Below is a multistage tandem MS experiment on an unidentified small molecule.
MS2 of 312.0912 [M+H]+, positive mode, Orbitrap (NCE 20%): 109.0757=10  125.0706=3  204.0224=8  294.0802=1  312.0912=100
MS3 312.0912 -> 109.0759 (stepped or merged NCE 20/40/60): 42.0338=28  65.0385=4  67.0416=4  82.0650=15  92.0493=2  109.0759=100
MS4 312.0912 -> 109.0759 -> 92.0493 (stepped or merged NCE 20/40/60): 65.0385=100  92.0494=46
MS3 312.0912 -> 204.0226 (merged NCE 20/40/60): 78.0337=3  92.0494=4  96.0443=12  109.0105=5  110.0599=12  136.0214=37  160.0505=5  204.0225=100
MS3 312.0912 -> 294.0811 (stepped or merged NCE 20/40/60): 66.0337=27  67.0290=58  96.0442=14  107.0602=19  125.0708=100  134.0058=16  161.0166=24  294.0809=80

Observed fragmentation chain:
C15H14N5OS+ -(C9H5N3OS)-> C6H9N2+ -(H3N)-> C6H6N+
C15H14N5OS+ -(C6H8N2)-> C9H6N3OS+
C15H14N5OS+ -(H2O)-> C15H12N5S+
formula	C15H13N5OS
smiles	Cc1cc(C)nc(C(=O)Nc2nc(-c3ccccn3)cs2)n1
